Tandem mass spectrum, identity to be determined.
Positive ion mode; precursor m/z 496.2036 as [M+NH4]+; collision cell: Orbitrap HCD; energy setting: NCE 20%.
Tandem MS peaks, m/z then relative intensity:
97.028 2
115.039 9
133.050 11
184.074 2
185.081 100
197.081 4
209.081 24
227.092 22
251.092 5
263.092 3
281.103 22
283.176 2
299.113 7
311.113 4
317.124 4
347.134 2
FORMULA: C20H30O13
SMILES: COc1cc(OC2OC(COC3OCC(O)(CO)C3O)C(O)C(O)C2O)cc(OC)c1OC
NAME: Kelampayoside A
